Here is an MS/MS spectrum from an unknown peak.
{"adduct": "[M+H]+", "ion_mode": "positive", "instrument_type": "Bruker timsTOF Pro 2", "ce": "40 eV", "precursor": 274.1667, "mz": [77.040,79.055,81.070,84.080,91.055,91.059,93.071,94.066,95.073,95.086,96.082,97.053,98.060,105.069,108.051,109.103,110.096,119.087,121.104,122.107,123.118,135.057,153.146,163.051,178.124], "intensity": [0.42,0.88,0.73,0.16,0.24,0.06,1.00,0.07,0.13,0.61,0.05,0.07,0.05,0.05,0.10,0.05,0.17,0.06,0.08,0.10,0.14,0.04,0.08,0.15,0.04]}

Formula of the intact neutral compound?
C14H19N5O
What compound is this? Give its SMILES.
N#Cc1ncn(CC(=O)NC2CC2C2CCCCC2)n1
